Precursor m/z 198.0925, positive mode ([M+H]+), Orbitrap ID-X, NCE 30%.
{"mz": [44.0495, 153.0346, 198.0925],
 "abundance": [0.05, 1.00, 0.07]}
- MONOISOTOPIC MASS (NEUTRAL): 197.0852
- What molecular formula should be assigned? C10H12FNO2
- Identify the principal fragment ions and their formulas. 153.0346 C8H6FO2+; 44.0495 C2H6N+
- Can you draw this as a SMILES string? CN(C)Cc1cc(C(=O)O)ccc1F
